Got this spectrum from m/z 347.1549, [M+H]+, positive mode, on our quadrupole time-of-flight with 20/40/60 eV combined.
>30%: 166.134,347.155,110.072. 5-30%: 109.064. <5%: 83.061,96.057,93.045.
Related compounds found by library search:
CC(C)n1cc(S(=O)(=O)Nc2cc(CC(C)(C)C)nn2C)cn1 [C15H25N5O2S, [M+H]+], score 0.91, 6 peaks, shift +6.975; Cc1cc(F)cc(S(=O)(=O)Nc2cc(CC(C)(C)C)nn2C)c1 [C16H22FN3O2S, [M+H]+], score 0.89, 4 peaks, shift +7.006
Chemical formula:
C17H22N4O2S
Hydrogen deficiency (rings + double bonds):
9
Output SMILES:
Cc1ccc(C#N)cc1S(=O)(=O)Nc1cc(CC(C)(C)C)nn1C
